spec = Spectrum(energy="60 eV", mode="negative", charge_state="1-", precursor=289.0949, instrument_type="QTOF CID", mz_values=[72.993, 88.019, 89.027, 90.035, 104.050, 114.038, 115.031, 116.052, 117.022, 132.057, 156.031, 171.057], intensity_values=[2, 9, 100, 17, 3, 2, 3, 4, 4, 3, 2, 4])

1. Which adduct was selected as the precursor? [M-H]-
2. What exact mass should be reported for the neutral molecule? 290.1015
3. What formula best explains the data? C13H14N4O4
4. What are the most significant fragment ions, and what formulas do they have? 132.057 C7H6N3-, 115.031 C7H3N2-
5. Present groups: carboxylic acid, amide, benzene ring
6. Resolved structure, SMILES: Cn1nnc2cc(C(=O)NC3CCOC3C(=O)O)ccc21
